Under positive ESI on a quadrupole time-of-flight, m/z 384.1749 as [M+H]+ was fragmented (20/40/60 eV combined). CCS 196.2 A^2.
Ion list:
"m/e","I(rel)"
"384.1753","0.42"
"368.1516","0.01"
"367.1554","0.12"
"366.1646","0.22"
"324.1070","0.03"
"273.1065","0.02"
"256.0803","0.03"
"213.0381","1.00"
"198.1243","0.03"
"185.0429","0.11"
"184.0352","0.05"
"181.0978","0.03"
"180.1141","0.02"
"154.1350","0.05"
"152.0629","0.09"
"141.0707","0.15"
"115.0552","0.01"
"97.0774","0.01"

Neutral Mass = 383.1667
Precursor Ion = C21H26N3O2S+
Fragments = 366.1646 C21H24N3OS+; 213.0381 C13H9OS+; 185.0429 C12H9S+
Formula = C21H25N3O2S
Rdbe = 11
Smiles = NCCNC(=O)C1CCCN(C(=O)c2cc3c(s2)-c2ccccc2CC3)C1
